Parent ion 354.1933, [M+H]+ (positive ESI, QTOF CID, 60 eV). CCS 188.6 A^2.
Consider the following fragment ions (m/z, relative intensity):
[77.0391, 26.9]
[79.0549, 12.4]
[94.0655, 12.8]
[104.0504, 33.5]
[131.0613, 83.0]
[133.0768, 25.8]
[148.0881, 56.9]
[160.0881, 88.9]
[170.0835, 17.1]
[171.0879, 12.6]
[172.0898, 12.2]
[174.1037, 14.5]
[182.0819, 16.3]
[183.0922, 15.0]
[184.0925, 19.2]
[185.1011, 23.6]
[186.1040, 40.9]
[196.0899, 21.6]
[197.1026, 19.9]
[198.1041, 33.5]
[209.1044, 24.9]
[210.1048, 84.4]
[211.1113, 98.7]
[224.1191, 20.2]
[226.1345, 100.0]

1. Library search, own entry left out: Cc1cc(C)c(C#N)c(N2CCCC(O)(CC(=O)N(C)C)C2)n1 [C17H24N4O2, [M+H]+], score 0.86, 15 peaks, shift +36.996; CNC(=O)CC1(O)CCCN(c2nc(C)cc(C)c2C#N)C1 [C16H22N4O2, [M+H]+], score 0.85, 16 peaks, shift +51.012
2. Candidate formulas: C10H25FN9O2P (+2.1 ppm), C19H23N5O2 (+2.4 ppm), C11H28ClN9S (-4.7 ppm), C17H22F3N5 (+9.3 ppm); 33 CHNOPSFCl formulas within 10 ppm
3. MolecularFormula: C19H23N5O2
4. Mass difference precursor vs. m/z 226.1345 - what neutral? C5H8N2O2
5. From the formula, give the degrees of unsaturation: 11
6. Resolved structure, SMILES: Cc1cc(C)c(C#N)c(N2CCCC(O)(Cc3nc(C4CC4)no3)C2)n1
